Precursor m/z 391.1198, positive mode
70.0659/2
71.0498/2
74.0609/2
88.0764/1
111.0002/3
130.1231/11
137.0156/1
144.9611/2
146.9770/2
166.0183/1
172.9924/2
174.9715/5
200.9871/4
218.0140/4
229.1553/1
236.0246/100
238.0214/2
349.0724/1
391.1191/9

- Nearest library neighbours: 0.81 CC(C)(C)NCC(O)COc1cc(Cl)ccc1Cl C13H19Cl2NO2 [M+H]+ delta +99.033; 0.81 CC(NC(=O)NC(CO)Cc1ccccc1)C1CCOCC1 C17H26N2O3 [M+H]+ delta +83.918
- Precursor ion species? [M+H]+
- Formula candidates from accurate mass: C17H24Cl2N2O4 (+3.1 ppm), C16H21F2N2O5P (-7.9 ppm), C16H21ClF2N4OS (+8.3 ppm), C13H24FO10P (+8.7 ppm), C15H21F2N4O2PS (+8.8 ppm); 164 CHNOPSFCl formulas within 10 ppm
- Neutral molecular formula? C17H24Cl2N2O4
- Formula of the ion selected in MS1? C17H25Cl2N2O4+
- Key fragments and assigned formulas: 236.0246 C9H12Cl2NO2+; 218.0140 C9H10Cl2NO+; 200.9871 C9H7Cl2O+; 174.9715 C7H5Cl2O+; 130.1231 C7H16NO+
- Compound: 1-[3-(2,3-dichlorophenoxy)-2-hydroxypropyl]-3-[3-(propan-2-yloxy)cyclobutyl]urea
- Best-matching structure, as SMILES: CC(C)OC1CC(NC(=O)NCC(O)COc2cccc(Cl)c2Cl)C1
- MS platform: Bruker timsTOF Pro 2
- CE: stepped 20/40/60 eV
- Collision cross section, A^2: 191.4
